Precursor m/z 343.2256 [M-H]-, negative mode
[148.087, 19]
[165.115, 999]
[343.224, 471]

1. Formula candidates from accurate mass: C18H28N6O (+1.2 ppm), C17H32N2O5 (+5.1 ppm), C19H33FO4 (-9.9 ppm); 19 CHNOPSFCl formulas within 10 ppm
2. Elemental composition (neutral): C18H28N6O
3. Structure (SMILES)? CCc1nn(C)c(CC)c1CC(=O)N1CCCCC1c1n[nH]c(C)n1
4. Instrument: Bruker timsTOF Pro 2
5. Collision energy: 20/40/60 eV combined
6. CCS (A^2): 196.3
